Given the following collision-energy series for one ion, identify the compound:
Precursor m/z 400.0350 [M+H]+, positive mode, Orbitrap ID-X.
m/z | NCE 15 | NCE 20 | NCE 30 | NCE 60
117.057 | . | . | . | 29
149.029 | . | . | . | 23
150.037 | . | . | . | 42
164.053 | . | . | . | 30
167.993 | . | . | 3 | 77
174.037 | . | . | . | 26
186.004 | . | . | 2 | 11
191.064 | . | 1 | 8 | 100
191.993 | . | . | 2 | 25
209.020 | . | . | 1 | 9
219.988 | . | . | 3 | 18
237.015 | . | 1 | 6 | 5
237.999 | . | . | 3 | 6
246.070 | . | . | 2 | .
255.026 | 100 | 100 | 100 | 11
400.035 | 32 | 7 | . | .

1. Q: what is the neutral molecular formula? C16H15ClFN3O2S2
2. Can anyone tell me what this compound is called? N-(3-chloro-4-fluorophenyl)-2,5-dimethyl-4-(3-methyl-1H-pyrazol-5-yl)thiophene-3-sulfonamide
3. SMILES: Cc1cc(-c2c(C)sc(C)c2S(=O)(=O)Nc2ccc(F)c(Cl)c2)n[nH]1
